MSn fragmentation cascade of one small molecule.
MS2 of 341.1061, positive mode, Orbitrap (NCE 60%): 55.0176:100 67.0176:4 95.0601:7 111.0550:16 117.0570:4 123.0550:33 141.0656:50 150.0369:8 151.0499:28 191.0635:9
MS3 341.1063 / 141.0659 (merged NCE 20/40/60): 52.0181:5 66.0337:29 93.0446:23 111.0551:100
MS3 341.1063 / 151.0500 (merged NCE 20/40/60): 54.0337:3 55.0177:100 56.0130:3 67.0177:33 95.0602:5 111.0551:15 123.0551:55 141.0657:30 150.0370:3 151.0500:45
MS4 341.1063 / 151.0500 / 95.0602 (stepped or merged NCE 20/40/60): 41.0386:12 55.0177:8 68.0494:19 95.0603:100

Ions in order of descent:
C17H17N4O2S+, minus C10H10N2S gives C7H7N2O2+, minus C2O2 gives C5H7N2+
Adduct: [M+H]+
Formula: C17H16N4O2S
Smiles: Cc1cc(=O)n(CC(=O)Nc2ccccc2-c2csc(C)n2)cn1
